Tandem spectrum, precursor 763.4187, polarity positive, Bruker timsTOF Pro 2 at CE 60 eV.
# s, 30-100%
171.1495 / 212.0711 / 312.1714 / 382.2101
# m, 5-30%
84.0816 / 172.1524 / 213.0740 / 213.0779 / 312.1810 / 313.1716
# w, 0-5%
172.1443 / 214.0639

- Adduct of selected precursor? [2M+H]+
- Mass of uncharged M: 381.2052
- What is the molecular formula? C22H27N3O3
- Main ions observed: 312.1714 C18H22N3O2+; 212.0711 C13H10NO2+; 171.1495 C9H19N2O+; 84.0816 C5H10N+
- Resolved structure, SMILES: CCCC(=O)NC1CCCN(C(=O)c2cc(-c3ccccc3)c(C)[nH]c2=O)C1
